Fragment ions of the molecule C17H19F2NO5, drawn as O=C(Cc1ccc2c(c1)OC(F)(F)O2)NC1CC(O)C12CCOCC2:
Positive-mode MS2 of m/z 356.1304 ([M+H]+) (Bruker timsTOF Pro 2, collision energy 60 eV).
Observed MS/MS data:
STRONG (above 30% of base peak) | 77.0390 [C6H5+], 105.0338 [C7H5O+], 171.0256 [C8H5F2O2+]
MEDIUM (5-30%) | 79.0546 [C6H7+], 91.0546 [C7H7+], 93.0704 [C7H9+], 105.0706, 122.0967 [C8H12N+]
Collision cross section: 178.7
